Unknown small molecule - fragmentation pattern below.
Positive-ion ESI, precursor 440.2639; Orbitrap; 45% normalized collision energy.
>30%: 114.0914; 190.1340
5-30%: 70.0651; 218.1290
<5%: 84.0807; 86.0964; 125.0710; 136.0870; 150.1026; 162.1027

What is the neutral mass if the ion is [M+H]+? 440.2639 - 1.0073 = 439.2566 Da.
Within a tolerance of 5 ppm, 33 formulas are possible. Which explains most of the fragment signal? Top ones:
C18H34N9O2P -1.6 ppm, 100%
C22H32F3N5O +1.7 ppm, 100%
C24H33N5O3 -3.9 ppm, 100%
Result: C24H33N5O3 (-3.9 ppm, RDBE 11). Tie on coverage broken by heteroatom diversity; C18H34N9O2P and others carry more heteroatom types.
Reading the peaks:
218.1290 C12H16N3O+, loss of C12H18N2O2
190.1340 C11H16N3+, loss of C13H18N2O3
162.1027 C9H12N3+, loss of C15H22N2O3
136.0870 C7H10N3+, loss of C17H24N2O3
114.0914 C6H12NO+, loss of C18H22N4O2
84.0807 C5H10N+, loss of C19H24N4O3; tetrahydropyridinium (piperidine type)
70.0651 C4H8N+, loss of C20H26N4O3
The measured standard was EiM08-38574 (C24H33N5O3), SMILES c1c(C)nc(N2CCCC(C(=O)Nc3ccccc3OCCN3CCOCC3)C2)nc1C.
